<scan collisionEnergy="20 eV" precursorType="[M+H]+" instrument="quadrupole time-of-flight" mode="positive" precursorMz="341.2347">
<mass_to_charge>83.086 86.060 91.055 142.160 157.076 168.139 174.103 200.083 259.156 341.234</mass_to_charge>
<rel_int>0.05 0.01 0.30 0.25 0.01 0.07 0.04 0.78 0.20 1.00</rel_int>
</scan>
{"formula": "C20H28N4O", "smiles": "N(CCC)(C(=O)Nc1cnn(Cc2ccccc2)c1)C1CCCCC1"}
